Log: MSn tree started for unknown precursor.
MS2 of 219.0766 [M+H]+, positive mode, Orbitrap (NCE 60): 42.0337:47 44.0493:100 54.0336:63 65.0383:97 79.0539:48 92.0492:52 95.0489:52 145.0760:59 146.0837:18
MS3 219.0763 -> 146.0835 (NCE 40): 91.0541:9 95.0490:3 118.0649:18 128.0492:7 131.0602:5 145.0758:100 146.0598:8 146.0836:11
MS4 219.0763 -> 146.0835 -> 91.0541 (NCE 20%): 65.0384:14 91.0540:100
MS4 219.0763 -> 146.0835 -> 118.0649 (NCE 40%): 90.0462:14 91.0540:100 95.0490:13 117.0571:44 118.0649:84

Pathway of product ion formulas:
C11H11N2O3+ -(C2HO3)-> C9H10N2+ -(CH2N)-> C8H8N+
Formula:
C11H10N2O3
SMILES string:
CC1=NN(c2ccc(C(=O)O)cc2)C(=O)C1
